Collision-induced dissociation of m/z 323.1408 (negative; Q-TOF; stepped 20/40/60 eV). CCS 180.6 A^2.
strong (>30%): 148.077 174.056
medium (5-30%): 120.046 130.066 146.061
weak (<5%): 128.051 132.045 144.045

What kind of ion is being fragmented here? [M-H]-
How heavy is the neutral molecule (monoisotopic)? 324.1474
Elemental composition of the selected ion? C19H19N2O3-
Which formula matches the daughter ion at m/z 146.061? C9H8NO-
Neutral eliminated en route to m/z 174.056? C9H11NO
Which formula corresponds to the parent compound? C19H20N2O3
Which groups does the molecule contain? amide; phenol; benzene ring
Structure, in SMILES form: N1(C(=O)CNC(=O)c2ccccc2C)CCCc2cccc(O)c21
